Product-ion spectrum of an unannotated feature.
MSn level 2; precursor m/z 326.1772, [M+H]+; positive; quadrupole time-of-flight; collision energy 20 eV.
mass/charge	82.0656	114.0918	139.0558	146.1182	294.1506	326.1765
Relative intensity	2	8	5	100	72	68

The [M+H]+ assignment implies a neutral mass of 326.1772 - 1.0073 = 325.1699 Da.
formula_candidates=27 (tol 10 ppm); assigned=C17H24FNO4; error=+3.0 ppm; rdbe=6
Assign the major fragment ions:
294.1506 C16H21FNO3+, loss of methanol (CH4O)
146.1182 C7H16NO2+, loss of C10H9FO2
139.0558 C8H8FO+, loss of C9H17NO3
114.0918 C6H12NO+, loss of C11H13FO3
Bond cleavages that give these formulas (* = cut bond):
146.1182 *N1CC(OC)CC1COC
139.0558 *Cc1ccc(OC)c(F)c1
Here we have 3-(3-fluoro-4-methoxyphenyl)-1-[(2S,4R)-4-methoxy-2-(methoxymethyl)pyrrolidin-1-yl]propan-1-one, C17H24FNO4, whose SMILES is COCC1CC(OC)CN1C(=O)CCc1ccc(OC)c(F)c1.
